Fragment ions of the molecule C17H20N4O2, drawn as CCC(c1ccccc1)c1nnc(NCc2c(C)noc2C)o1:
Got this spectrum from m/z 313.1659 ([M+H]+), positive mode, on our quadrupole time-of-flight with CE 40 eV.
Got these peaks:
(204.1139,17) [C11H14N3O+] (187.0868,3) [C11H11N2O+] (144.0809,10) (131.0858,3) (126.0668,16) [C5H8N3O+] (119.0860,23) [C9H11+] (117.0713,3) [C9H9+] (116.0503,3) (110.0608,81) [C6H8NO+] (91.0548,76) [C7H7+] (86.0357,2) [C2H4N3O+] (68.0498,100) [C4H6N+]
